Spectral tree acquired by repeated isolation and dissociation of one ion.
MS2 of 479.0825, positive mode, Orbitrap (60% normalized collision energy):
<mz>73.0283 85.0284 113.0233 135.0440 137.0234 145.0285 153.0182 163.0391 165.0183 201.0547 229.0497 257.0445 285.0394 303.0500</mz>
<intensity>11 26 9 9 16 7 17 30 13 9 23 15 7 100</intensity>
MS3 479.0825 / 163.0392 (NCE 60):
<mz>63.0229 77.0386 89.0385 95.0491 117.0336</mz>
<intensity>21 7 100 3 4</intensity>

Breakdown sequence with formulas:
C21H19O13+, minus C12H12O10 gives C9H7O3+
- Adduct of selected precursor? [M+H]+
- Determine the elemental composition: C21H18O13
- SMILES: c1(O)ccc(-c2oc3cc(O)cc(O)c3c(=O)c2OC2OC(C(=O)O)C(O)C(O)C2O)cc1O
- Which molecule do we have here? quercetin 3-O-glucuronide
